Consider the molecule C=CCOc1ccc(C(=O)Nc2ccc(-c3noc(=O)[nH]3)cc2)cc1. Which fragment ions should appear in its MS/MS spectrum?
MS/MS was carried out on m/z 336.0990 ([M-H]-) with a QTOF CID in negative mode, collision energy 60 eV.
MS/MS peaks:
175.039 100
131.049 39
92.027 21
251.046 13
223.052 8
208.040 4
157.028 3
119.031 3
Ion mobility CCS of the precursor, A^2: 190.3
